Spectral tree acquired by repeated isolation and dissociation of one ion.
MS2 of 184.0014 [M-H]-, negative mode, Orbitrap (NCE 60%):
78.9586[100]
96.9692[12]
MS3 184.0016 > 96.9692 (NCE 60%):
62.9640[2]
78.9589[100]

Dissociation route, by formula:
C3H7NO6P- -(C3H5NO2)-> H2O4P-
{"formula": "C3H8NO6P", "class": "Amino acids, peptides, and analogues", "smiles": "NC(COP(=O)(O)O)C(=O)O", "name": "dl-O-Phosphoserine", "reported_from": "Escherichia coli, Homo sapiens, Caenorhabditis elegans and 1 more"}
